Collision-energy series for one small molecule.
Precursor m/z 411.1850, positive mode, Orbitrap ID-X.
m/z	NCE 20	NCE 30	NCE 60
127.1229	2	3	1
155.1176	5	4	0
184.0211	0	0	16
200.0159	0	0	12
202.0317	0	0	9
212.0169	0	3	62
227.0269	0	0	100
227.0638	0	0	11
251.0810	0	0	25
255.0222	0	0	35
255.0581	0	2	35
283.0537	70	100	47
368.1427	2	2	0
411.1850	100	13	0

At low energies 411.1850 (C22H27N4O2S+) dominates the spectrum; 227.0269 (C12H7N2OS+) does so at high energies.
1. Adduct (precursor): [M+H]+
2. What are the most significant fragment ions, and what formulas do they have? 283.0537 C15H11N2O2S+, 255.0581 C14H11N2OS+, 255.0222 C13H7N2O2S+, 251.0810 C15H11N2O2+, 227.0638 C13H11N2S+, 227.0269 C12H7N2OS+, 212.0169 C12H6NOS+, 200.0159 C11H6NOS+
3. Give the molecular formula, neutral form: C22H26N4O2S
4. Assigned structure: CCCN1CCN(C(=O)c2ccc3c(c2)Sc2ncccc2C(=O)N3CC)CC1
